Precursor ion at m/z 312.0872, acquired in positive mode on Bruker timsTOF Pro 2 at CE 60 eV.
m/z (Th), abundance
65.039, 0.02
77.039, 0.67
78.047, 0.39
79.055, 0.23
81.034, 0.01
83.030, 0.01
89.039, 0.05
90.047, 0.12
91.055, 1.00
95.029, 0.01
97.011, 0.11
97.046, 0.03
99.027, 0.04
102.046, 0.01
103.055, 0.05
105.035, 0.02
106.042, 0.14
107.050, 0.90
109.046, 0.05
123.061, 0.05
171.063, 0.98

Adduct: [M+H]+
Formula: C15H15F2NO2S
Smiles: O=C(Cc1cccs1)NCc1cccc(OCC(F)F)c1
